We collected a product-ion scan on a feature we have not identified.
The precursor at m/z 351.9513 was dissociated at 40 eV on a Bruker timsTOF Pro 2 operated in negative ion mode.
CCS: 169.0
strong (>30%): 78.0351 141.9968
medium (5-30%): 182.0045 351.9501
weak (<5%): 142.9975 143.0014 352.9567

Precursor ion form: [M-H]-
Assigned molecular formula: C11H8BrN5O2S
Structure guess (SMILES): O=S(=O)(Nc1nc2ccc(Br)cn2n1)c1cccnc1
